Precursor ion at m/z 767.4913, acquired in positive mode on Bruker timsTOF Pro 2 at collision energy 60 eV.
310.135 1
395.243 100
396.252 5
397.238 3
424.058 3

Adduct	[2M+Na]+
Formula	C21H32N4O2
Smiles	O=C(CC1CCCCCC1)N1CCOC(c2ccnc(N3CCCC3)n2)C1
Name	2-cycloheptyl-1-{2-[2-(pyrrolidin-1-yl)pyrimidin-4-yl]morpholin-4-yl}ethan-1-one
